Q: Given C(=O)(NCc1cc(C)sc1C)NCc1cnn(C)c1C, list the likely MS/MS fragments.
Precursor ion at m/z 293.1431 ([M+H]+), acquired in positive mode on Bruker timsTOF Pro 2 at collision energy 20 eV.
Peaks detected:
293.144 18
152.082 20
125.042 10
109.076 58
97.076 100
Collision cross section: 170.9
